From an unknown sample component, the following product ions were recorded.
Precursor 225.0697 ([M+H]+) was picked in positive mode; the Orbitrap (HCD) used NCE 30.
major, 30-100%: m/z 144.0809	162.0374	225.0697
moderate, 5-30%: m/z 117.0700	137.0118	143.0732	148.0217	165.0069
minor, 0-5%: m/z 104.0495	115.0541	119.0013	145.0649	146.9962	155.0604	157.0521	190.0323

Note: [M+H]+ assumed; M = 225.0697 - 1.0073 = 224.0624 Da.
Even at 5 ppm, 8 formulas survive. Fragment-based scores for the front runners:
C18H8 -0.8 ppm, 7%
C10H12N2O2S +2.1 ppm, 86%
C5H7F3N6O -4.1 ppm, 15%
Alternative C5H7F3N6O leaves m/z 144.0809 unexplained; C10H12N2O2S annotates it as C10H10N+.
Final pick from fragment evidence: C10H12N2O2S, at +2.1 ppm, RDBE 6.
Product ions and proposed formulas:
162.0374 C9H8NS+, loss of CH5NO2
148.0217 C8H6NS+, loss of C2H7NO2
144.0809 C10H10N+, loss of H3NO2S
143.0732 C10H9N+, loss of H4NO2S
117.0700 C9H9+, loss of CH4N2O2S
Structure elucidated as O=S1(=O)NC2CCCN2c2ccccc21; its formula is C10H12N2O2S.
